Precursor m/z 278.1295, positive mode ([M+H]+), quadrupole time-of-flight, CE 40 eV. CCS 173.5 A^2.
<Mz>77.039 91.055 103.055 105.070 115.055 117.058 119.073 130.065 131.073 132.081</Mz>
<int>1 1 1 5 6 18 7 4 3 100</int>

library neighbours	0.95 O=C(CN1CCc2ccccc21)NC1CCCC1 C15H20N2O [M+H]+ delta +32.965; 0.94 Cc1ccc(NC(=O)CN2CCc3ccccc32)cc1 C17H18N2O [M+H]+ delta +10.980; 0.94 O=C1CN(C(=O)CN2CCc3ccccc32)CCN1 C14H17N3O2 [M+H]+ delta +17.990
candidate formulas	C17H15N3O (+2.6 ppm), C7H16FN9S (-4.0 ppm), C9H19N5O3S (+4.9 ppm), C10H12FN9 (+8.1 ppm), C14H19N3OS (-9.6 ppm); 19 CHNOPSFCl formulas within 10 ppm
formula	C17H15N3O
fragments	132.081 C9H10N+; 119.073 C8H9N+; 117.058 C8H7N+
groups	amide, aniline nitrogen, nitrile, benzene ring
smiles	c1ccc2c(c1)CCN2CC(=O)Nc1cccc(C#N)c1
name	N-(3-cyanophenyl)-2-(2,3-dihydro-1H-indol-1-yl)acetamide
